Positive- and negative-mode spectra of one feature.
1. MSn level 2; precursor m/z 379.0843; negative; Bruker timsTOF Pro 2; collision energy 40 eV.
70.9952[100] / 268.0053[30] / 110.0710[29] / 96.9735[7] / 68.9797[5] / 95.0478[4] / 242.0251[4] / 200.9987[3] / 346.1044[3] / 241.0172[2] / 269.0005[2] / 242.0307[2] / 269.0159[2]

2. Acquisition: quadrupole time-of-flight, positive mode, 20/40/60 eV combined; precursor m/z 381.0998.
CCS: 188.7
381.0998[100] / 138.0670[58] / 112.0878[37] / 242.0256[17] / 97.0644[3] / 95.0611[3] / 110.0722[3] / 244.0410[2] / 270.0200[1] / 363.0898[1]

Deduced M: 380.0916 from 379.0843 as [M-H]-; 380.0925 from 381.0998 as [M+H]+.
{"formula": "C17H15F3N4OS", "fragments": "from the [M+H]+ precursor, 242.0256 C11H7F3NS+, 138.0670 C6H8N3O+, 112.0878 C5H10N3+", "smiles": "n1c(C)cc(NC(=O)Cc2csc(-c3ccc(C(F)(F)F)cc3)n2)n1C", "name": "N-(1,3-dimethyl-1H-pyrazol-5-yl)-2-{2-[4-(trifluoromethyl)phenyl]-1,3-thiazol-4-yl}acetamide"}
